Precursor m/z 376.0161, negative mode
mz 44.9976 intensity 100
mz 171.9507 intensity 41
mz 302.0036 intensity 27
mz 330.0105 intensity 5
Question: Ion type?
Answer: [M+HCOO]-
Question: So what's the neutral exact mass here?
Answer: 331.0181
Question: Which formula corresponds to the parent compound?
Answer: C12H10BrN7
Question: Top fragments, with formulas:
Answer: 330.0105 C12H9BrN7-
Question: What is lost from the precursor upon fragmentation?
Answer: CH2O2 (formic acid from the adduct) to 330.0105
Question: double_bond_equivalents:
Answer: 11
Question: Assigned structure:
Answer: Brc1cnc(NCc2cn(-c3ccncc3)nn2)nc1
Question: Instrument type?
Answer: Orbitrap ID-X
Question: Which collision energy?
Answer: NCE 15
